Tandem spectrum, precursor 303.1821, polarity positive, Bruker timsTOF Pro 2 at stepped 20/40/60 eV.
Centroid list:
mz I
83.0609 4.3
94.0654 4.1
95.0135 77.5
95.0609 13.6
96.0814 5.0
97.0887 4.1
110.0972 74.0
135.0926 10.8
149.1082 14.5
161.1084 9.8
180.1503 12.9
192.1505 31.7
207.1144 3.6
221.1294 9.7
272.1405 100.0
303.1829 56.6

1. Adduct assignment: [M+H]+
2. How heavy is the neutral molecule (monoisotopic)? 302.1743
3. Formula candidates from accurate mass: C11H25F3N4S (-1.3 ppm), C16H22N4O2 (+1.8 ppm), C14H21F3N4 (+9.9 ppm); 16 CHNOPSFCl formulas within 10 ppm
4. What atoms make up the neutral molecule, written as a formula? C16H22N4O2
5. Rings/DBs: 8
6. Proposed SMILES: CN1CCCC(CNC(=O)c2ccoc2)C1c1ccnn1C
